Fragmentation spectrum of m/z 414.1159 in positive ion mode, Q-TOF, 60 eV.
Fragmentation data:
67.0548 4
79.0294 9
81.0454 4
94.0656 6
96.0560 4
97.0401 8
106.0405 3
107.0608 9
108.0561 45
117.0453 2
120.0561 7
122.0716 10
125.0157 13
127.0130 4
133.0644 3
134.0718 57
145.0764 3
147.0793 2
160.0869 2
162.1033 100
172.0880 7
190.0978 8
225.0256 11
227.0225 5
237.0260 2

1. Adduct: [M+H]+
2. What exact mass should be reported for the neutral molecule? 413.1077
3. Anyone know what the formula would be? C20H20ClN5OS
4. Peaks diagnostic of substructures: 125.0157 = chlorobenzyl
5. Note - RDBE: 13
6. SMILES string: O=C(Nc1ncc(Cc2cccc(Cl)c2)s1)C1CCCN(c2cnccn2)C1
